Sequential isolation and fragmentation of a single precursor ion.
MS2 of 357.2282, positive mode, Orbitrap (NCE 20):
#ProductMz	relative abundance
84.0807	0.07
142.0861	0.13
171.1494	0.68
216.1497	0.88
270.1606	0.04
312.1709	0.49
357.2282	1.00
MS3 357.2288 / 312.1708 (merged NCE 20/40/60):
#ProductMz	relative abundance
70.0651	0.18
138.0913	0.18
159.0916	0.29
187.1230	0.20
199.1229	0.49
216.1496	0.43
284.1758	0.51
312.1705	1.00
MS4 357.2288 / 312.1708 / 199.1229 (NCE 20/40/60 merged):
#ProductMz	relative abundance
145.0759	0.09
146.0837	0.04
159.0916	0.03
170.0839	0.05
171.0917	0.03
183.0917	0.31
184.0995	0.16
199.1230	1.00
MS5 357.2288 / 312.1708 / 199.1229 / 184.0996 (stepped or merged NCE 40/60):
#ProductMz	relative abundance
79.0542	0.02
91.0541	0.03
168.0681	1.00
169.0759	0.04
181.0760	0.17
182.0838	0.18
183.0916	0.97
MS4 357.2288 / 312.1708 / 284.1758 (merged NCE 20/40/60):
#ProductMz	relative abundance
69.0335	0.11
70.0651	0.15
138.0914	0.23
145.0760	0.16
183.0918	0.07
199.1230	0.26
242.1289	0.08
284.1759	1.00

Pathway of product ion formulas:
C20H29N4O2+, minus C2H7N gives C18H22N3O2+, minus C5H7NO2 gives C13H15N2+, minus CH3 gives C12H12N2+
C20H29N4O2+, minus C2H7N gives C18H22N3O2+, minus CO gives C17H22N3O+
ADDUCT	[M+H]+
FORMULA	C20H28N4O2
SMILES	CCNC(=O)CCCC(=O)N1CCCC(c2nc3ccc(C)cc3[nH]2)C1
